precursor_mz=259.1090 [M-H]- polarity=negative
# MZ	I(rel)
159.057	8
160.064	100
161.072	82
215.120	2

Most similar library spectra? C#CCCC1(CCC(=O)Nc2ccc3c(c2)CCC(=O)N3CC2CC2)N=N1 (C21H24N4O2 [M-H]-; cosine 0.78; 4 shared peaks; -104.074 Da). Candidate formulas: C6H18ClFN6O2 (-0.4 ppm), C14H16N2O3 (+0.7 ppm), C12H18F2N2S (+1.5 ppm), C11H17FN2O4 (-3.7 ppm); 18 CHNOPSFCl formulas within 10 ppm. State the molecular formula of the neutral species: C14H16N2O3. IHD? 8. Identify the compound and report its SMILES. O=C(O)C1CCN(c2nc3cc(C)cc(C)c3o2)C1. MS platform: Bruker timsTOF Pro 2. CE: 40 eV. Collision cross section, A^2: 185.6.
